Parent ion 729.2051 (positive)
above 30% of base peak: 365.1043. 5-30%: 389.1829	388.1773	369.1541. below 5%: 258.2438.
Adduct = [2M+H]+
Formula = C16H14F2N4O4
Precursor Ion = C32H29F4N8O8+
Instrument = Bruker timsTOF Pro 2
Collision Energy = 20 eV
Ccs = 293.7
